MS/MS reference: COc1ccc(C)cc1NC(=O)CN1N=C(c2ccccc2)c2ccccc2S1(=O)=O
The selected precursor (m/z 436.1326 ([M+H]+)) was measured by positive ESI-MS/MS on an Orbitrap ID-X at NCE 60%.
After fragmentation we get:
tall, >30%: 207.0915	206.0837	205.0759	192.0680	180.0806	179.0728	150.0912	135.0677. medium, 5-30%: 225.0480	138.0911	134.0598	92.0492.
